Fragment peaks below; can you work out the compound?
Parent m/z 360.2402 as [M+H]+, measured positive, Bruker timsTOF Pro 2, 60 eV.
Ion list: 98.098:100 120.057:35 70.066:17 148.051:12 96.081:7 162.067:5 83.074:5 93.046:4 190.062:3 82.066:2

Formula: C19H29N5O2
Smiles: Cc1oc(-c2cnn(C)c2)nc1C(=O)N(CC(C)C)C1CCN(C)CC1
Name: 5-methyl-2-(1-methyl-1H-pyrazol-4-yl)-N-(1-methylpiperidin-4-yl)-N-(2-methylpropyl)-1,3-oxazole-4-carboxamide
